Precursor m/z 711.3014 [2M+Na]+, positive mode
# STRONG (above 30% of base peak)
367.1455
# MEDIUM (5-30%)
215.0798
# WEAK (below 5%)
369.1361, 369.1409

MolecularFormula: C19H24N2O2S. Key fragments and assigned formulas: 215.0798 C10H12N2NaO2+. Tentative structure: N(CC(=O)NC(CC(C)C)c1cccs1)C(=O)Cc1ccccc1. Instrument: Bruker timsTOF Pro 2. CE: 60 eV. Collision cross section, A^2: 272.8.
